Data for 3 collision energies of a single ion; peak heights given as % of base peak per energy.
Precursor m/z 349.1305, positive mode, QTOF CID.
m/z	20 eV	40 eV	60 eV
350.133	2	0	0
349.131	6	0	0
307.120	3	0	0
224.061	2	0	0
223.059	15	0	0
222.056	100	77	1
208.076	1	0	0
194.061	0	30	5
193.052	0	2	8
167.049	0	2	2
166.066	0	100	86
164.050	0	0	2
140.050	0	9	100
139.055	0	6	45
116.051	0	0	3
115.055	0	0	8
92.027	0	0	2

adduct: [M+H]+
fragments: 222.056 C14H8NO2+; 194.061 C13H8NO+; 166.066 C12H8N+; 139.055 C11H7+
formula: C19H16N4O3
smiles: Cc1nc(CN(C)C(=O)c2cccc(Oc3ccc(C#N)cc3)c2)no1
name: 3-(4-cyanophenoxy)-N-methyl-N-[(5-methyl-1,2,4-oxadiazol-3-yl)methyl]benzamide
